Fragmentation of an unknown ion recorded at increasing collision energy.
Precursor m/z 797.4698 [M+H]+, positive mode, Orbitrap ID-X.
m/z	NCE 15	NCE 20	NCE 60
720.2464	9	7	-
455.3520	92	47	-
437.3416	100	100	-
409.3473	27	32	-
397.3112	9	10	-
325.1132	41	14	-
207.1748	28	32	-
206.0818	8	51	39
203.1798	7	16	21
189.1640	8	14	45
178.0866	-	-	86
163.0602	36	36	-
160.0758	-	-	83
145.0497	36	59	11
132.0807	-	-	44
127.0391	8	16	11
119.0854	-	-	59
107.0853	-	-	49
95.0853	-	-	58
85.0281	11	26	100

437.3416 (C30H45O2+) dominates at low energy and 85.0281 (C4H5O2+) at high energy.
FRAGMENTS	455.3520 C30H47O3+, 437.3416 C30H45O2+, 409.3473 C29H45O+, 397.3112 C27H41O2+, 325.1132 C12H21O10+, 207.1748 C14H23O+, 203.1798 C15H23+, 189.1640 C14H21+
FORMULA	C42H68O14
CLASS	Terpene glycosides
SMILES	CC1(C)CCC2(C(=O)O)CCC3(C)C(=CCC4C5(C)CCC(OC6OC(CO)C(O)C(O)C6OC6OC(CO)C(O)C(O)C6O)C(C)(CO)C5CCC43C)C2C1
NAME	(3beta,5xi,9xi)-3-{[2-O-(beta-D-Glucopyranosyl)-beta-D-glucopyranosyl]oxy}-23-hydroxyolean-12-en-28-oic acid
